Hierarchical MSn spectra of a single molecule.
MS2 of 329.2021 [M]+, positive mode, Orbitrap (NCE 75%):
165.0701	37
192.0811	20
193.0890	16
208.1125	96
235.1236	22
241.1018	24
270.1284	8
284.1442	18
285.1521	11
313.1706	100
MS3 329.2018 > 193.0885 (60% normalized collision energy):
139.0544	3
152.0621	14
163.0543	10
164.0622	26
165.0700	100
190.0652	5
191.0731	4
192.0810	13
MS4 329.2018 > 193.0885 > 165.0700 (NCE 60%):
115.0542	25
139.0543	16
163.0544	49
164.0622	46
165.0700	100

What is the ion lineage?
C23H25N2+ -(C9H14N)-> C14H11N+ -(CH2N)-> C13H9+
1. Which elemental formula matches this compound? C23H25N2+
2. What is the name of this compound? Malachite green cation
3. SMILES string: CN(C)c1ccc(C(=C2C=CC(=[N+](C)C)C=C2)c2ccccc2)cc1
